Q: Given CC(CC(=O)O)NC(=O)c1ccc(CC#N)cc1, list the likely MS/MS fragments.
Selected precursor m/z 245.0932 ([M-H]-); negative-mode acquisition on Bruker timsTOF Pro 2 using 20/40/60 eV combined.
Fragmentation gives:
DOMINANT, >30% | 159.0559,245.0935
INTERMEDIATE, 5-30% | 116.0501,185.0715
